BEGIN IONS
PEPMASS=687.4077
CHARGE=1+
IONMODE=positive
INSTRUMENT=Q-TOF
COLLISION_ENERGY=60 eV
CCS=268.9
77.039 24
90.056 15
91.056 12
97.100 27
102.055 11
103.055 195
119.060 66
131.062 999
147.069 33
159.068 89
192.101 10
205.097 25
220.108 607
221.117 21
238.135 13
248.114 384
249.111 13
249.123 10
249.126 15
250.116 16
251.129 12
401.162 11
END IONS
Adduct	[2M+H]+
Formula	C18H25N5O2
Fragments	248.114 C11H14N5O2+, 159.068 C8H7N4+
Name	2-(cycloheptyloxy)-N-{[4-(1H-1,2,3,4-tetrazol-5-yl)phenyl]methyl}propanamide
Smiles	C1CCCC(OC(C)C(=O)NCc2ccc(-c3nnn[nH]3)cc2)CC1
